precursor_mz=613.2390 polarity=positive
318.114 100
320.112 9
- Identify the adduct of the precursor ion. [2M+Na]+
- Determine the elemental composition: C15H21NO3S
- Instrument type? Bruker timsTOF Pro 2
- Energy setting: 20 eV
- CCS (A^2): 250.1
